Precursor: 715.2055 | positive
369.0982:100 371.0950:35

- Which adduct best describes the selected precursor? [2M+Na]+
- Molecular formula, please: C18H19ClN2O3
- What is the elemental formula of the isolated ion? C36H38Cl2N4NaO6+
- Which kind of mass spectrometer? Bruker timsTOF Pro 2
- CE: 40 eV
- CCS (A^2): 262.0
